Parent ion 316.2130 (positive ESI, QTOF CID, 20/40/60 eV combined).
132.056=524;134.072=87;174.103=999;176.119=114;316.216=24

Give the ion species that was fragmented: [M+H]+
Anyone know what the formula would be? C17H25N5O
Fragment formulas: 176.119 C10H14N3+, 174.103 C10H12N3+, 134.072 C7H8N3+, 132.056 C7H6N3+
What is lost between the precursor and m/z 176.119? C7H12N2O
Inferred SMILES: CC(C)C1C(=O)NCCN1Cc1cnc2c(cnn2C(C)C)c1
